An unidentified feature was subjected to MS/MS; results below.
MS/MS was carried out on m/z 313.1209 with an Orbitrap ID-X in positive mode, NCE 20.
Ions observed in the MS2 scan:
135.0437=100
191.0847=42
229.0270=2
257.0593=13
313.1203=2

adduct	[M+H]+
neutral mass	312.1144
precursor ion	C14H21N2O4S+
fragments	257.0593 C10H13N2O4S+, 191.0847 C7H15N2O2S+, 135.0437 C8H7O2+
diagnostic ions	135.0437 = methylenedioxybenzyl or methoxybenzoyl
formula	C14H20N2O4S
rdbe	6
groups	sulfonamide; benzene ring
smiles	O=S(=O)(NCc1ccc2c(c1)OCO2)N1CCCCCC1
